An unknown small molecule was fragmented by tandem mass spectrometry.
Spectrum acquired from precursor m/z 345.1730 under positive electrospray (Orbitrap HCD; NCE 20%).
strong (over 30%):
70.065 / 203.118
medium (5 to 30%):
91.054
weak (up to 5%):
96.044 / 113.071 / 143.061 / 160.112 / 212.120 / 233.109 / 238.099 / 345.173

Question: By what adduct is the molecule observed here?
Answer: [M+H]+
Question: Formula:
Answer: C18H21FN4O2
Question: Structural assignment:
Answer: CCc1ncnc(OC2CCN(C(=O)NCc3ccccc3)C2)c1F
